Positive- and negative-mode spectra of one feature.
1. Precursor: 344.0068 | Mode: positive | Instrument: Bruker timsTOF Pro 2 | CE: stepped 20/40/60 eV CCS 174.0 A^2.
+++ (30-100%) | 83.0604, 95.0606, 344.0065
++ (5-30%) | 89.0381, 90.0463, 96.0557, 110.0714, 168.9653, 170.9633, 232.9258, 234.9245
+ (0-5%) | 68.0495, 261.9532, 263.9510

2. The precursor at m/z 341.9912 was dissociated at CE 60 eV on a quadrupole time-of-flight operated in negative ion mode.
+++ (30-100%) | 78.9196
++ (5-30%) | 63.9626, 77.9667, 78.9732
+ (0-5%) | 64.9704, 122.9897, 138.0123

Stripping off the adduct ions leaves 342.9995 from 344.0068 as [M+H]+, 342.9985 from 341.9912 as [M-H]-.
Question: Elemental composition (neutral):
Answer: C12H14BrN3O2S
Question: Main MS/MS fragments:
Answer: from the [M+H]+ precursor, 168.9653 C7H6Br+, 110.0714 C5H8N3+, 95.0606 C5H7N2+, 90.0463 C7H6+, 83.0604 C4H7N2+
Question: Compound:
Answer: 3-bromo-2-methyl-N-[(1-methyl-1H-pyrazol-4-yl)methyl]benzene-1-sulfonamide
Question: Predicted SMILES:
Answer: Cc1c(Br)cccc1S(=O)(=O)NCc1cnn(C)c1
